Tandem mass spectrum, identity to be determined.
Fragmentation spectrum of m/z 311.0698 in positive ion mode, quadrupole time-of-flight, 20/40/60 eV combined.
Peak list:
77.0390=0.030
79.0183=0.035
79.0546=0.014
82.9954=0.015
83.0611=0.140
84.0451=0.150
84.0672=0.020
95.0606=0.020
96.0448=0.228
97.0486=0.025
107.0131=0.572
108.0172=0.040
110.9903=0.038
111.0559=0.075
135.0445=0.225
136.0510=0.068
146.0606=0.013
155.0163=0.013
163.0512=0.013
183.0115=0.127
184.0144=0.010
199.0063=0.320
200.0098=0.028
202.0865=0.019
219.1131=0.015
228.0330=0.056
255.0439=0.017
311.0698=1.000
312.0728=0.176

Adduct [M+H]+ -> M = 311.0698 - 1.0073 = 310.0625 Da
Formula: C13H14N2O5S, +0.6 ppm, RDBE 8 (one of 80 candidates at 10 ppm).
Assigned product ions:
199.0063 C8H7O4S+, loss of C5H8N2O
135.0445 C8H7O2+, loss of C5H8N2O3S
107.0131 C6H3O2+, loss of C7H12N2O3S
96.0448 C5H6NO+, loss of C8H9NO4S
84.0451 C4H6NO+, loss of C9H9NO4S
Confirmed: Cc1ncoc1CNS(=O)(=O)c1cccc2c1OCCO2 (C13H14N2O5S).
